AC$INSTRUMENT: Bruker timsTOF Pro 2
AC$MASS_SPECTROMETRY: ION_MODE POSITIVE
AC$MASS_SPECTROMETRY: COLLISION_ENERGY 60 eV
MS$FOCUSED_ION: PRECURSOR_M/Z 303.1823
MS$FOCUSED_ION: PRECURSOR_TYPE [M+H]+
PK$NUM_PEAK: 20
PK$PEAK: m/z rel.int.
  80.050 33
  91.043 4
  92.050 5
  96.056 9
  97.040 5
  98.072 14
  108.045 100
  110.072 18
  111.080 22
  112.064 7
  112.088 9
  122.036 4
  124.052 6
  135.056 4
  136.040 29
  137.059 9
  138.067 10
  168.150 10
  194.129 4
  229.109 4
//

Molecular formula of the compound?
C16H22N4O2
Canonical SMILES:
Cc1cc(C(=O)Nc2cc(CC(C)(C)C)nn2C)cc(O)n1
Identify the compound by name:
N-[3-(2,2-dimethylpropyl)-1-methyl-1H-pyrazol-5-yl]-2-hydroxy-6-methylpyridine-4-carboxamide
